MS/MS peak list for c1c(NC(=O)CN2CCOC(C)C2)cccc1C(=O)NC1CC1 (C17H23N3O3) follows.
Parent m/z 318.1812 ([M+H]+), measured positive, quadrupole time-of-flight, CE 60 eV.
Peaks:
strong (>30%): 84.0809 [C5H10N+] 114.0919 [C6H12NO+]
medium (5-30%): 70.0652 [C4H8N+] 71.0730 [C4H9N+] 86.0963 [C5H12N+] 96.0813 [C6H10N+] 99.0683 [C5H9NO+] 112.0759 [C6H10NO+]
Ion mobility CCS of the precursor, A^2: 183.0
